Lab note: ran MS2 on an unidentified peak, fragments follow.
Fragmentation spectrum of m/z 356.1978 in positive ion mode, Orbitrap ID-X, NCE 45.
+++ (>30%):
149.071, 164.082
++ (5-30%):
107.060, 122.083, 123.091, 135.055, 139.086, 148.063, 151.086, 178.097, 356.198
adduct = [M+H]+
formula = C20H25N3O3
smiles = COCC1(CNC(=O)c2cnccc2N(C)C)OCCc2ccccc21
